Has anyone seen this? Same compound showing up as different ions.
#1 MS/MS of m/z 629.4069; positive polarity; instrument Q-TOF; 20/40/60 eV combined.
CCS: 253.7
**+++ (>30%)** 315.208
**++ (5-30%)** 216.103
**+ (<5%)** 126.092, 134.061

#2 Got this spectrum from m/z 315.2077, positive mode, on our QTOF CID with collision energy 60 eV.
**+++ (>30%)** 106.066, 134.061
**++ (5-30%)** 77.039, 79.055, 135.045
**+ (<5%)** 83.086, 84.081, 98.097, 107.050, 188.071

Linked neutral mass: 314.1998 from 629.4069 as [2M+H]+, 314.2004 from 315.2077 as [M+H]+
Neutral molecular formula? C19H26N2O2. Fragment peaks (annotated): from the [2M+H]+ precursor, 315.208 C19H27N2O2+; 216.103 C13H14NO2+. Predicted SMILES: Cc1cc(C(=O)N2CCCC(C)C2)ccc1NC(=O)C1CCC1.
